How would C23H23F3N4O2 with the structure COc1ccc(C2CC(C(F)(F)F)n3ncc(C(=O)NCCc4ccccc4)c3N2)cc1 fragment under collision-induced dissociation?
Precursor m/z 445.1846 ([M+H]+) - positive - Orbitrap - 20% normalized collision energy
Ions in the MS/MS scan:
215.0679, 49 C11H10F3O+ | 324.0956, 69 C15H13F3N3O2+ | 349.1659, 8 C20H21N4O2+ | 445.1845, 100 C23H24F3N4O2+
